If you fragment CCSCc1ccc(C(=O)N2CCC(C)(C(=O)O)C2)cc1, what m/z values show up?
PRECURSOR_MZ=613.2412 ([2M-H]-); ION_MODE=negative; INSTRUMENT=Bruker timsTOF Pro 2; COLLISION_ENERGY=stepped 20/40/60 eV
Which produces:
151.058 27 C9H11S-
194.065 61 C10H12NOS-
262.127 350 C15H20NOS-
306.116 999 C16H20NO3S-
Collision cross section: 243.6
